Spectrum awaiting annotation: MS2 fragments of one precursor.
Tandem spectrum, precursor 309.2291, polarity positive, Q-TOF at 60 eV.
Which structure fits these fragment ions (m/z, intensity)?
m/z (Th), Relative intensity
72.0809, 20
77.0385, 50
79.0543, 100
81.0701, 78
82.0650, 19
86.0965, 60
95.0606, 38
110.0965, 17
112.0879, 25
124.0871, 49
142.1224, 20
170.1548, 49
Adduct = [M+H]+
Formula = C16H28N4O2
Smiles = CCCN(CC(=O)Nc1c(C)n[nH]c1C)CC1CCCCO1
